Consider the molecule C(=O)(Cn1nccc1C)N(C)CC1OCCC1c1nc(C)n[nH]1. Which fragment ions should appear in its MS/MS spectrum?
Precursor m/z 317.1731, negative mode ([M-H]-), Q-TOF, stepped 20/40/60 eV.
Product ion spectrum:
# dominant, > 30 %
195.1247 [C9H15N4O-]
# intermediate, 5–30 %
317.1728 [C15H21N6O2-] 165.1147 [C8H13N4-] 122.0708 [C6H8N3-] 108.0559 [C5H6N3-]
# minor, ≤ 5 %
134.0713 [C7H8N3-] 121.0641
